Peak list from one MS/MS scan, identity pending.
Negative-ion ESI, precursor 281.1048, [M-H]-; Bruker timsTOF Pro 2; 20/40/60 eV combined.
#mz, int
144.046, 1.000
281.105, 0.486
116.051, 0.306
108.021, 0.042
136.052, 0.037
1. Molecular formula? C15H14N4O2
2. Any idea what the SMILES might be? CCn1cc(NC(=O)c2cc(O)nc3ccccc23)cn1
